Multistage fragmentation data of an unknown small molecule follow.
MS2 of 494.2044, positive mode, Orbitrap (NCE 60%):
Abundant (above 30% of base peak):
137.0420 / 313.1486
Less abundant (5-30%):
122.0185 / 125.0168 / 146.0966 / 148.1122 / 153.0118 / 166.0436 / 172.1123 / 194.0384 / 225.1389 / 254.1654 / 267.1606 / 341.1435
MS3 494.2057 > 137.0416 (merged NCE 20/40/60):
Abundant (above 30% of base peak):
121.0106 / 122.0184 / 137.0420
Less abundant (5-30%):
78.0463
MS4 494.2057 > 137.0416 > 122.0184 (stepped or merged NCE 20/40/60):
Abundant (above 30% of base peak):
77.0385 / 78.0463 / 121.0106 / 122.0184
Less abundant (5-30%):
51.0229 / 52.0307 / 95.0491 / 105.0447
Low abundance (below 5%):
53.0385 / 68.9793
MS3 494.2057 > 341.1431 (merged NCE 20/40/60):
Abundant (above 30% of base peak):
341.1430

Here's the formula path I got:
C26H32N5OS2+ -(C18H23N5OS)-> C8H9S+ -(CH3)-> C7H6S+
C26H32N5OS2+ -(C8H11NS)-> C18H21N4OS+
Ionized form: [M+H]+
Chemical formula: C26H31N5OS2
Enter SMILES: C1CN(c2ccnc(SCC(=O)NCc3ccc(SC)cc3)n2)CCN1c1cc(C)ccc1C
